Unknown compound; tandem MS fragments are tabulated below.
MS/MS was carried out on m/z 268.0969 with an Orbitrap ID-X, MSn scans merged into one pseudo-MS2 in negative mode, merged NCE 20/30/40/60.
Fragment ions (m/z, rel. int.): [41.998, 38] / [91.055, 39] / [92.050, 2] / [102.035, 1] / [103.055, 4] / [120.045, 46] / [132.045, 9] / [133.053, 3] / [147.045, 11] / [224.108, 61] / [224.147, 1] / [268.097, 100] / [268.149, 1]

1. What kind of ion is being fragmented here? [M-H]-
2. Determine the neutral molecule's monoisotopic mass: 269.1052
3. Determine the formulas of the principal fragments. 224.108 C15H14NO-, 147.045 C9H7O2-, 133.053 C8H7NO-, 132.045 C8H6NO-, 120.045 C7H6NO-, 103.055 C8H7-, 91.055 C7H7-, 41.998 CNO-
4. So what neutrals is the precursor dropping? CO2 (carbon dioxide) to 224.108
5. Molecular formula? C16H15NO3
6. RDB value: 10
7. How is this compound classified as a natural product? Amino acids and Peptides > Small peptides > Dipeptides
8. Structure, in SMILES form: O=C(NC(Cc1ccccc1)C(=O)O)c1ccccc1
9. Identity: N-Benzoyl-l-phenylalanine
